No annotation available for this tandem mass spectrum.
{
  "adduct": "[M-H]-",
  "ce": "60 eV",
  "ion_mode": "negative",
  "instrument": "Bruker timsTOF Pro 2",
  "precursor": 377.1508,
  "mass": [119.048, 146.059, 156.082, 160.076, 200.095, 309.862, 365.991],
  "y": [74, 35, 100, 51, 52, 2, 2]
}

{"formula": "C22H22N2O4", "smiles": "CCc1cccc2c(CC(=O)NC(C(=O)O)c3ccc4c(c3)CCO4)c[nH]c12", "name": "2-(2,3-dihydro-1-benzofuran-5-yl)-2-[2-(7-ethyl-1H-indol-3-yl)acetamido]acetic acid"}
